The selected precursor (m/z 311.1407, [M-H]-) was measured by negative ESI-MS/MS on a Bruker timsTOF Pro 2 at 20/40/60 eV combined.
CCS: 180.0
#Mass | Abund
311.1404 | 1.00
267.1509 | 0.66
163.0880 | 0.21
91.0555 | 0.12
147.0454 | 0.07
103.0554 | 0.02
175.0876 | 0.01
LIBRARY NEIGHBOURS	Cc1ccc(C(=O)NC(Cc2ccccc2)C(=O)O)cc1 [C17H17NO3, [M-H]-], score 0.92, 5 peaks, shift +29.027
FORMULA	C18H20N2O3
GROUPS	carboxylic acid, amide, aniline nitrogen, benzene ring
SMILES	CN(C)c1cccc(C(=O)NC(Cc2ccccc2)C(=O)O)c1
NAME	(2S)-2-{[3-(dimethylamino)phenyl]formamido}-3-phenylpropanoic acid
